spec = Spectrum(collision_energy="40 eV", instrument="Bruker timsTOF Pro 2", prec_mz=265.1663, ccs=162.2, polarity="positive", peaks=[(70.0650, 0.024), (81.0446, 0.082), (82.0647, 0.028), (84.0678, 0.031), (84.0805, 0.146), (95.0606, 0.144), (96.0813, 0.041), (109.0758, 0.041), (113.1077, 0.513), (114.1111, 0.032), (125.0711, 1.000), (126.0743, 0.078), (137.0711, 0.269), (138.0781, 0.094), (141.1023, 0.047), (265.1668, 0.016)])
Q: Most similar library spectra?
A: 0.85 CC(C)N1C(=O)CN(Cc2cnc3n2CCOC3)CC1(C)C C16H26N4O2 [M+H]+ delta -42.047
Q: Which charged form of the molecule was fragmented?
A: [M+H]+
Q: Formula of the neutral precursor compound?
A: C13H20N4O2
Q: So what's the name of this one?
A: 3-ethyl-4-({5H,6H,8H-imidazo[2,1-c][1,4]oxazin-3-yl}methyl)piperazin-2-one
Q: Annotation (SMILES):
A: C1CN(Cc2cnc3n2CCOC3)C(CC)C(=O)N1
